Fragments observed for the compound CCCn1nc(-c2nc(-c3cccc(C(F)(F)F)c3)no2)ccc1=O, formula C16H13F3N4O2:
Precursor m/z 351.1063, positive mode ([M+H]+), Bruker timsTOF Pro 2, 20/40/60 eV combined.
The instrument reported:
major, > 30 %	351.1066 309.0603 167.0423 123.0195
moderate, 5–30 %	289.0540 213.0282 145.0267 95.0247
minor, ≤ 5 %	185.0324
Collision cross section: 188.4
